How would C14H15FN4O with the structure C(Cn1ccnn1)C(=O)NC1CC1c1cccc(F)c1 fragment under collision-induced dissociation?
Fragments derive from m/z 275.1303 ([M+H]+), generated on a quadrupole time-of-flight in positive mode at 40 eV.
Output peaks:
peakList = [(109.0452,16,"C7H6F+"),(115.0546,48,"C9H7+"),(133.0451,24,"C9H6F+"),(135.0609,100,"C9H8F+")]
